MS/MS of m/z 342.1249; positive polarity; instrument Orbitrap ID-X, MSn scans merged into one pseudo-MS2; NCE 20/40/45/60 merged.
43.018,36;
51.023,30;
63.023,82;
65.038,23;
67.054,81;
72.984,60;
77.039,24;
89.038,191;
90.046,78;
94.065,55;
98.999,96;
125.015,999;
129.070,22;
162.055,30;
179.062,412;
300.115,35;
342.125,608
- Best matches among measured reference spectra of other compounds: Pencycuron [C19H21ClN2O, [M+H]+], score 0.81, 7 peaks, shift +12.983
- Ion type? [M+H]+
- Molecule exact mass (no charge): 341.1183
- Molecular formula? C20H20ClNO2
- What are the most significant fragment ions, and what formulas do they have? 179.062 C11H12Cl+, 125.015 C7H6Cl+, 89.038 C7H5+
- For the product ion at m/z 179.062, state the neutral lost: C9H9NO2
- Signature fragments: 125.015 = chlorobenzyl, 77.039 = phenyl
- Translate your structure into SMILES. Clc1ccc(C2(C(=O)Nc3cccc(C(C)=O)c3)CCCC2)cc1
